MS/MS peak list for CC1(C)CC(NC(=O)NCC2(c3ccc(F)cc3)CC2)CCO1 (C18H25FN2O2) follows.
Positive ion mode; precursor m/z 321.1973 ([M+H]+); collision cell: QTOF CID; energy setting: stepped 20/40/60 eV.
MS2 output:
strong (>30%): 74.060 [C3H8NO+] 95.086 [C7H11+] 109.045 [C7H6F+] 166.103 [C10H13FN+] 209.109 [C11H14FN2O+]
medium (5-30%): 113.097 [C7H13O+] 201.078 321.197 [C18H26FN2O2+]
